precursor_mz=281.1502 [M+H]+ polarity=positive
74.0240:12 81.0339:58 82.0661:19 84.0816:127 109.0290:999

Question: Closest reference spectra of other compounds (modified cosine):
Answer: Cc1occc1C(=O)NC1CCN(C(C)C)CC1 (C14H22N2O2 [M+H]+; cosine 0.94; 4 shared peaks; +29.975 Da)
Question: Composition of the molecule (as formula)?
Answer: C14H20N2O4
Question: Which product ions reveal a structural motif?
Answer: 84.0816 = tetrahydropyridinium (piperidine type)
Question: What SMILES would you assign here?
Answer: CCOC(=O)N1CCC(NC(=O)c2occc2C)CC1
Question: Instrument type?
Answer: Bruker timsTOF Pro 2
Question: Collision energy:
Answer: 60 eV
Question: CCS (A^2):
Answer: 162.8
